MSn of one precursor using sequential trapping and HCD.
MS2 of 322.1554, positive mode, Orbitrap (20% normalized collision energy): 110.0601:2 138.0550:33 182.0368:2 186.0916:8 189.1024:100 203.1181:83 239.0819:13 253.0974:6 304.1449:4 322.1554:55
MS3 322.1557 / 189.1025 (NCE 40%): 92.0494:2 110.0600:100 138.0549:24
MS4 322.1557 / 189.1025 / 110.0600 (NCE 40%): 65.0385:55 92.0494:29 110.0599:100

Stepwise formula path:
C19H20N3O2+, minus C8H7NO gives C11H13N2O+, minus C5H5N gives C6H8NO+
1. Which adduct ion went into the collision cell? [M+H]+
2. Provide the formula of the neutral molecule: C19H19N3O2
3. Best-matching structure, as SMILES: c1cc(C(=O)N2CCCCC2c2nc3ccccc3o2)ncc1C
